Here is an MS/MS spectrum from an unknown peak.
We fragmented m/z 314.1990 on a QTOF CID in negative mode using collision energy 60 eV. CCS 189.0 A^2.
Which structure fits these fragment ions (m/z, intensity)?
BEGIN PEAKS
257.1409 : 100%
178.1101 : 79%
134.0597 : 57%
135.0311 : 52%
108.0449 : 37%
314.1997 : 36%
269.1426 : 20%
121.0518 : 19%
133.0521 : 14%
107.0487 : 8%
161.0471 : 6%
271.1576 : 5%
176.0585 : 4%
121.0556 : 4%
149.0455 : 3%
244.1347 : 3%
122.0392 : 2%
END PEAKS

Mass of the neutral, [M-H]- basis: 314.1990 + 1.0073 = 315.2063 Da
Mass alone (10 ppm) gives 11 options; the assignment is C17H25N5O, error +1.2 ppm, RDBE 8.
Which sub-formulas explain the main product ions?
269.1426 C15H17N4O-, loss of C2H7N
257.1409 C14H17N4O-, loss of C3H7N
178.1101 C8H12N5-, loss of C9H12O
135.0311 C5H3N4O-, loss of C12H21N
121.0518 C5H5N4-, loss of C12H19NO
Fragment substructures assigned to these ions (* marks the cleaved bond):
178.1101 *Nc1cnc(N2CCNCC2)nc1
Hence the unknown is O=C(Nc1cnc(N2CCNCC2)nc1)C1CC2CCC1CC2, corresponding to C17H25N5O.
Note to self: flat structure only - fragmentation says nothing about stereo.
